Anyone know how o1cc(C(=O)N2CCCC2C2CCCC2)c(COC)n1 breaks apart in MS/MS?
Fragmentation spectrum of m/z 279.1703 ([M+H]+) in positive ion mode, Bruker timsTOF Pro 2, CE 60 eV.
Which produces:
# Ion m/z	I	assignment
67.029	10	C3H3N2+
67.055	26	C5H7+
77.039	28	C6H5+
79.054	70	C6H7+
81.070	100	C6H9+
91.054	8	C7H7+
93.070	8	C7H9+
95.086	16	C7H11+
